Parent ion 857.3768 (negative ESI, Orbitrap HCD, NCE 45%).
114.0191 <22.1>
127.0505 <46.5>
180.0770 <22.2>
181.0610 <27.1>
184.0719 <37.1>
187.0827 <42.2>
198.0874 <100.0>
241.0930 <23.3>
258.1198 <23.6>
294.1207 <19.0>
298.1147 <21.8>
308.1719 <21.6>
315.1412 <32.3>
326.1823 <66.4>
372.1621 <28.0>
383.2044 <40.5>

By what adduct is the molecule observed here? [M-H]-. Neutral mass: 858.3832. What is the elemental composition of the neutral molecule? C33H54N12O15. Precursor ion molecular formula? C33H53N12O15-. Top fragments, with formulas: 383.2044 C16H27N6O5-, 198.0874 C8H12N3O3-, 184.0719 C7H10N3O3-. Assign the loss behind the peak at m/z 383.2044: C17H26N6O10. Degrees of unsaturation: 13. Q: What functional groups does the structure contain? carboxylic acid, amide, lactam, alcohol, primary amine. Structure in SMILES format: CC(NC(=O)C1CCC(=O)N1)C(=O)NC(CCCCN)C(=O)NC(CO)C(=O)NC(CCC(N)=O)C(=O)NCC(=O)NCC(=O)NC(CO)C(=O)NC(CC(N)=O)C(=O)O. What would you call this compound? Nonathymulin.
